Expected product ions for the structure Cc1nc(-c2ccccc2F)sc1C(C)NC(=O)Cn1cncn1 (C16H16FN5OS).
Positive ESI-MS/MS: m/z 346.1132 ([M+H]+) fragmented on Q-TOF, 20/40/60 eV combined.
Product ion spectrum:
[220.0607; 999 / 194.0444; 99 C10H9FNS+ / 346.1147; 92 C16H17FN5OS+ / 99.0274; 58]
Ion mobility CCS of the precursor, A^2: 179.5
